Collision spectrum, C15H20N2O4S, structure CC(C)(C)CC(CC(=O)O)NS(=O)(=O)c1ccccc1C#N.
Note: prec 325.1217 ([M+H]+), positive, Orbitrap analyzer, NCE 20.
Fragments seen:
LARGE: 97.101 [C7H13+] 125.096 [C8H13O+] 307.112 [C15H19N2O3S+]
MEDIUM: 57.070 [C4H9+] 69.034 [C4H5O+] 143.107 [C8H15O2+] 183.023 [C7H7N2O2S+] 209.039 [C9H9N2O2S+] 325.122 [C15H21N2O4S+]
SMALL: 55.054 [C4H7+]
